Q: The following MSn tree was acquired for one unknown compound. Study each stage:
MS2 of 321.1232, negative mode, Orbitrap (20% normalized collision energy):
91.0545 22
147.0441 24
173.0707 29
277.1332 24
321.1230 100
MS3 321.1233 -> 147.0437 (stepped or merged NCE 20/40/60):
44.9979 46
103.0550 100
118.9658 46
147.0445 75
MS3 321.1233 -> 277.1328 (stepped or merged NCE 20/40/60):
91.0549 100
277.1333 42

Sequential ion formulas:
C19H17N2O3- -(CO2)-> C18H17N2O-
Q: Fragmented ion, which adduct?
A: [M-H]-
Q: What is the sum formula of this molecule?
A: C19H18N2O3
Q: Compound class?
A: Organic acids and derivatives / Carboxylic acids and derivatives
Q: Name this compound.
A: EiM08-36796
Q: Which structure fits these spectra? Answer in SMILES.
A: c1cc(C(=O)NC(Cc2ccccc2)C(=O)O)cc2ccn(C)c12
